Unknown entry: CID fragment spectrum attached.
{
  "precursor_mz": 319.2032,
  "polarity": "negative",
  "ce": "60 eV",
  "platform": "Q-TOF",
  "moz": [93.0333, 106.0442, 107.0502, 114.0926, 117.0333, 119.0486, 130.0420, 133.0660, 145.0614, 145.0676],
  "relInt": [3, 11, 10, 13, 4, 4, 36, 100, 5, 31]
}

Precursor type [M-H]-; M(neutral) = 319.2032 + 1.0073 = 320.2105 Da.
Of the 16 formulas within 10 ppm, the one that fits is C18H28N2O3 (+1.5 ppm, RDBE 6).
Top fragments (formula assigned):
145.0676 C10H9O-, loss of C8H18N2O2
133.0660 C9H9O-, loss of C9H18N2O2
130.0420 C9H6O-, loss of C9H21N2O2
119.0486 C8H7O-, loss of C10H20N2O2
117.0333 C8H5O-, loss of C10H22N2O2
114.0926 C6H12NO-, loss of C12H15NO2
107.0502 C7H7O-, loss of C11H20N2O2
106.0442 C7H6O-, loss of C11H21N2O2
Final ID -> CC(C)N(CC(C)(C)O)C(=O)NCC1CCOc2ccccc21 | C18H28N2O3
